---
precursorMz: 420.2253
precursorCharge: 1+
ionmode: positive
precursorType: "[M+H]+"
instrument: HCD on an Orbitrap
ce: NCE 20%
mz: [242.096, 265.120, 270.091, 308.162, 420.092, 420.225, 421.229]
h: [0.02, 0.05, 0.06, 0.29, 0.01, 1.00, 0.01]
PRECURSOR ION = C21H26N9O+
FORMULA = C21H25N9O
SMILES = CC(C)c1noc(CN2CCCN(c3ccc4nnc(-c5cccnc5)n4n3)CC2)n1
